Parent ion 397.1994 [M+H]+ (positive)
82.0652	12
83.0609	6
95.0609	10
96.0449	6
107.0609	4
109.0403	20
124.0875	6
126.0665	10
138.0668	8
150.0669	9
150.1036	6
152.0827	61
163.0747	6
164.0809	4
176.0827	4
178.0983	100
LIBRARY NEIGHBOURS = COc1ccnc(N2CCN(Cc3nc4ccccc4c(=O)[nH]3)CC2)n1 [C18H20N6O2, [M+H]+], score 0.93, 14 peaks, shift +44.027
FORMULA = C20H24N6O3
FRAGMENTS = 178.0983 C9H12N3O+; 152.0827 C7H10N3O+; 150.0669 C7H8N3O+; 138.0668 C6H8N3O+; 126.0665 C5H8N3O+; 109.0403 C5H5N2O+; 95.0609 C5H7N2+; 82.0652 C5H8N+
SMILES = CCOc1ccc(-c2noc(CN3CCN(c4nccc(OC)n4)CC3)n2)cc1
INSTRUMENT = Bruker timsTOF Pro 2
COLLISION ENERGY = 60 eV
CCS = 192.1
